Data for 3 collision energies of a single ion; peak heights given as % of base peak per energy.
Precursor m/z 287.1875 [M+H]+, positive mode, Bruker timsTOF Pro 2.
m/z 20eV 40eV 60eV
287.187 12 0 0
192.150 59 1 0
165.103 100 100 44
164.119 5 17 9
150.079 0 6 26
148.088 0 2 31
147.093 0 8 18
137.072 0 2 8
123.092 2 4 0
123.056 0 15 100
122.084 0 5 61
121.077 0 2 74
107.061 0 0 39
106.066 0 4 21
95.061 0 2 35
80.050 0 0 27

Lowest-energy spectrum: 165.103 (C9H13N2O+) on top. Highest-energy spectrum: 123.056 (C6H7N2O+) on top.
Peak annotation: 192.150 C11H18N3+; 165.103 C9H13N2O+; 164.119 C9H14N3+; 150.079 C8H10N2O+; 148.088 C8H10N3+; 147.093 C9H11N2+; 123.056 C6H7N2O+; 122.084 C7H10N2+. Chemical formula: C16H22N4O. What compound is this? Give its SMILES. CCN(C(=O)c1cn(C)nc1C(C)(C)C)c1ccncc1.
